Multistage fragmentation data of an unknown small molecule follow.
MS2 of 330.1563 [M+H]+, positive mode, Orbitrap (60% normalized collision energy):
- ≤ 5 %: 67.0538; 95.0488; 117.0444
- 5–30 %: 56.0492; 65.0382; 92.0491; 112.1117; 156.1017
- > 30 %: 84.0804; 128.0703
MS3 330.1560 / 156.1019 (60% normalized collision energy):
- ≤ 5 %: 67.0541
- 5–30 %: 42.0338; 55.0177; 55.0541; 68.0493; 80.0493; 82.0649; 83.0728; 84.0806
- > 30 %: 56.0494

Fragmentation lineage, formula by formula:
C16H20N5O3+, minus C8H6N4O gives C8H14NO2+
Formula: C16H19N5O3
Smiles: CCOC(=O)C1CCCN(C(=O)c2nnn(-c3ccccc3)n2)C1
